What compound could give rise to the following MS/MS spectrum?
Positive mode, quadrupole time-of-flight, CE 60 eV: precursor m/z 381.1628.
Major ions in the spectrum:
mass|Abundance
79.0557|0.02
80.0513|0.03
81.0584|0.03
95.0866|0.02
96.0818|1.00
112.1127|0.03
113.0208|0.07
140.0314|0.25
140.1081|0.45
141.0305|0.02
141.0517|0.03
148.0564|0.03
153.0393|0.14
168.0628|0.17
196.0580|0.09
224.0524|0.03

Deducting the [M+H]+ adduct from the precursor gives 381.1628 - 1.0073 = 380.1555 Da.
formula_candidates=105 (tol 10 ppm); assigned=C19H22F2N2O4; error=+2.0 ppm; rdbe=9
Diagnostic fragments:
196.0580 C10H8F2NO+, loss of C9H15NO3
168.0628 C9H8F2N+, loss of C10H15NO4
153.0393 C8H5F2N+, loss of C11H18NO4
140.1081 C8H14NO+, loss of C11H9F2NO3
140.0314 C7H4F2N+, loss of C12H19NO4
113.0208 C6H3F2+, loss of C13H20N2O4
96.0818 C6H10N+, loss of C13H13F2NO4
Possible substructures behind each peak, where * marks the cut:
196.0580 *C1CCN(c2cc(F)cc(F)c2)C1=O
153.0393 *CCN(*)c1cc(F)cc(F)c1
140.0314 *CN(*)c1cc(F)cc(F)c1
113.0208 *c1cc(F)cc(F)c1
So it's C1CCC(CCC(=O)O)CN1C(=O)C1CCN(c2cc(F)cc(F)c2)C1=O, which fits C19H22F2N2O4.
